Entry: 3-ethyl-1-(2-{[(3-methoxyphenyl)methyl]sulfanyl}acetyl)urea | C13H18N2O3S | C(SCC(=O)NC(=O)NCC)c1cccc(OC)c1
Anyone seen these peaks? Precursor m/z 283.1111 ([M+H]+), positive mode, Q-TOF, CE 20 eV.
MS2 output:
mz,intensity
121.0656,999
167.0534,170
195.0483,112
212.0749,36
